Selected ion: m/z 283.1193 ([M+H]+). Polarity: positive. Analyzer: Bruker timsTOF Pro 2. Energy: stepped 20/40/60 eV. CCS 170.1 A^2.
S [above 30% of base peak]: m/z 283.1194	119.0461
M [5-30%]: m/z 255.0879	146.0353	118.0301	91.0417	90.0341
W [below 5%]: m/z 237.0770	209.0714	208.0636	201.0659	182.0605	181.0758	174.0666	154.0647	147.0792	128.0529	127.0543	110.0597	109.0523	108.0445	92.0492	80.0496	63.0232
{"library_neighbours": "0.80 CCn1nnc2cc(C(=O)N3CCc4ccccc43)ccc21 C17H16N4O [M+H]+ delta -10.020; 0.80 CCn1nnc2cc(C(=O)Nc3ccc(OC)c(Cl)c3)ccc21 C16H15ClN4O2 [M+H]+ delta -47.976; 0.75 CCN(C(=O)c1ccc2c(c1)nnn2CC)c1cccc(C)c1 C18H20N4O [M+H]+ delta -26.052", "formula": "C15H14N4O2", "precursor_ion": "C15H15N4O2+", "fragments": "146.0353 C7H4N3O+, 119.0461 C6H5N3+, 118.0301 C7H4NO+", "rdbe": "11", "smiles": "CCn1nnc2cc(C(=O)Nc3ccccc3O)ccc21"}
